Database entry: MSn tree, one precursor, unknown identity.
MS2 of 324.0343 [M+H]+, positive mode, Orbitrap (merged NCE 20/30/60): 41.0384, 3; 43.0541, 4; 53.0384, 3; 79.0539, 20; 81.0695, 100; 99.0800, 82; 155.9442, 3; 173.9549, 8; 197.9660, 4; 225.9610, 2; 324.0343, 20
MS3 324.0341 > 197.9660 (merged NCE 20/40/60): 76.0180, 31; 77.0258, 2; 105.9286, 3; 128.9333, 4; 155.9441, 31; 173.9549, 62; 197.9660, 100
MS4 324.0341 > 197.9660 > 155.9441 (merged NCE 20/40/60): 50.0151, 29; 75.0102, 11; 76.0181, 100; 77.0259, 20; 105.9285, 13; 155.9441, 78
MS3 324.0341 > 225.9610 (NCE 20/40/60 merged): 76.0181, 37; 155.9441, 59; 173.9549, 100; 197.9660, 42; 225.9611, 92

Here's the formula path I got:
C13H15BrN3O2+ -(C7H10O2)-> C6H5BrN3+ -(CH2N2)-> C5H3BrN+
C13H15BrN3O2+ -(C6H10O)-> C7H5BrN3O+
Which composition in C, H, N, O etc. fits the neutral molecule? C13H14BrN3O2
Translate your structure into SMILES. CC1(C)CCC(c2nc(-c3ccc(Br)cn3)no2)O1
